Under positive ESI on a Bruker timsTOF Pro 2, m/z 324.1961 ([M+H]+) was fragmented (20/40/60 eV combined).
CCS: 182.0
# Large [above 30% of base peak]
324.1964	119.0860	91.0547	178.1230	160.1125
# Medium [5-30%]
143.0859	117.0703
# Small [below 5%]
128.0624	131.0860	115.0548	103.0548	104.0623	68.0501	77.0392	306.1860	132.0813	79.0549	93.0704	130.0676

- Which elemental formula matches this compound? C21H25NO2
- What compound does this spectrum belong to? 2-(2,5-dimethylphenyl)-1-[3-(hydroxymethyl)-3-phenylpyrrolidin-1-yl]ethan-1-one
- Which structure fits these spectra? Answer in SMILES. Cc1ccc(C)c(CC(=O)N2CCC(CO)(c3ccccc3)C2)c1
